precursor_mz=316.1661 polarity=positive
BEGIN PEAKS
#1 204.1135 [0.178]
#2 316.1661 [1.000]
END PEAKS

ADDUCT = [M+H]+
NEUTRAL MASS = 315.1583
FORMULA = C17H21N3O3
FRAGMENTS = 204.1135 C11H14N3O+
SMILES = COc1cccc(-c2cc(NC(=O)C3CCOCC3)n(C)n2)c1
INSTRUMENT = Orbitrap ID-X
COLLISION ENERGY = NCE 20%
